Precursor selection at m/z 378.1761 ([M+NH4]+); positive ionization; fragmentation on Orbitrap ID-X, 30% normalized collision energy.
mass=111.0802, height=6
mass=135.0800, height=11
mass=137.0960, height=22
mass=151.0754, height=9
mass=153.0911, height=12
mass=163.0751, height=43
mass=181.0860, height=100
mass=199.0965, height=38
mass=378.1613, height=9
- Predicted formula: C16H24O9
- Interpreted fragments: 199.0965 C10H15O4+; 181.0860 C10H13O3+; 163.0751 C10H11O2+; 153.0911 C9H13O2+; 137.0960 C9H13O+
- Double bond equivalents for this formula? 5
- Which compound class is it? Terpene glycosides
- Natural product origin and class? Terpenoids; Monoterpenoids; Iridoids monoterpenoids
- What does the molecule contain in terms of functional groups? carboxylic acid, alcohol, glycoside
- Suggested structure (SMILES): CC1CCC2C(C(=O)O)=COC(OC3OC(CO)C(O)C(O)C3O)C12
- Where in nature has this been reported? Argylia radiata, Nepeta cataria, Pedicularis verticillata, among others
